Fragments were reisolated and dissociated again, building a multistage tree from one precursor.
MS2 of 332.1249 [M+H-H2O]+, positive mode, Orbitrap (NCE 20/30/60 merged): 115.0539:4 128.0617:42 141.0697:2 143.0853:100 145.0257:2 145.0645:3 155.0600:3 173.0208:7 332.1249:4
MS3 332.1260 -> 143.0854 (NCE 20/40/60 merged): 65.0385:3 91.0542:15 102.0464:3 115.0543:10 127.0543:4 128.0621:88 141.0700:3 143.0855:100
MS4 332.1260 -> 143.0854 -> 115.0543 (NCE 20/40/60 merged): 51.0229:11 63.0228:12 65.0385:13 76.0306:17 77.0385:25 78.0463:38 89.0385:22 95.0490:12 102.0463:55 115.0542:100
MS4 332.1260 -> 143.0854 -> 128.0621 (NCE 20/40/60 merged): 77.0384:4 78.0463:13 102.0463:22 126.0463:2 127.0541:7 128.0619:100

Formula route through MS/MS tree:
C19H17F3NO+ -(C8H6F3NO)-> C11H11+ -(C2H4)-> C9H7+
C19H17F3NO+ -(C8H6F3NO)-> C11H11+ -(CH3)-> C10H8+
- Provide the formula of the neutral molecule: C19H18F3NO2
- Structure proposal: c1cccc2c1CCC(O)(CNC(=O)c1ccccc1C(F)(F)F)C2
